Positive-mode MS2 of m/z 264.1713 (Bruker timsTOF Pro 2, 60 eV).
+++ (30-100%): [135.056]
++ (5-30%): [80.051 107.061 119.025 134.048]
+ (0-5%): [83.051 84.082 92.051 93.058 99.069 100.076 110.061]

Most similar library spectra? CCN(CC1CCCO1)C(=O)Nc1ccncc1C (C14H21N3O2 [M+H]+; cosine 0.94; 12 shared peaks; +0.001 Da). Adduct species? [M+H]+. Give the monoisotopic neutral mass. 263.1634. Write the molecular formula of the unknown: C14H21N3O2. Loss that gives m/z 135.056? C7H15NO. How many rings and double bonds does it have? 6. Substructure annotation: urea, pyridine. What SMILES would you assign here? CCN(CC1CCCO1)C(=O)Nc1ccnc(C)c1. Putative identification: 3-ethyl-1-(2-methylpyridin-4-yl)-3-[(oxolan-2-yl)methyl]urea.
